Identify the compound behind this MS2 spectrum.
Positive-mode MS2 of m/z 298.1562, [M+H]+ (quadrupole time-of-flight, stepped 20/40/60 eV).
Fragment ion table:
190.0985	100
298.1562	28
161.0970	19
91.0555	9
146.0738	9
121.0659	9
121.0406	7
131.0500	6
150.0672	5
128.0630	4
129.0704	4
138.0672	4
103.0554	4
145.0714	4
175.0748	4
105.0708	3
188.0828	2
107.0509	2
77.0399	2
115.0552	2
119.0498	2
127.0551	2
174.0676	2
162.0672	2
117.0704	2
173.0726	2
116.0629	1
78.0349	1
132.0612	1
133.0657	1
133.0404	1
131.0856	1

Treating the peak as [M+H]+ leaves a neutral of 298.1562 - 1.0073 = 297.1489 Da.
Mass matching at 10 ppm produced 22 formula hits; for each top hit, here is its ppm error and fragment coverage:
C10H19N9S +1.7 ppm, 98%
C17H19N3O2 +4.0 ppm, 98%
C14H23N3O2S -7.3 ppm, 95%
C12H17F2N7 -8.2 ppm, 98%
C10H16FN9O +9.2 ppm, 99%
Fragments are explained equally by C17H19N3O2 and C10H16FN9O; identified formula C17H19N3O2 (+4.0 ppm, RDBE 10).
Top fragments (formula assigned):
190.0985 C10H12N3O+, loss of C7H8O
161.0970 C11H13O+, loss of C6H7N3O
150.0672 C7H8N3O+, loss of C10H12O
146.0738 C8H8N3+, loss of C9H12O2
131.0500 C9H7O+, loss of C8H13N3O
128.0630 C10H8+, loss of C7H12N3O2
121.0659 C8H9O+, loss of C9H11N3O
121.0406 C6H5N2O+, loss of C11H15NO
91.0555 C7H7+, loss of C10H13N3O2; benzyl/tropylium
Fragments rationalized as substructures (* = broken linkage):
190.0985 *C1CCCN1c1cc(C(N)=O)ccn1
161.0970 *CCCC(*)c1ccc(OC)cc1
150.0672 *CN(*)c1cc(C(N)=O)ccn1
131.0500 *CC(*)c1ccc(OC)cc1
The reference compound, COc1ccc(C2CCCN2c2cc(C(N)=O)ccn2)cc1, has the formula C17H19N3O2.
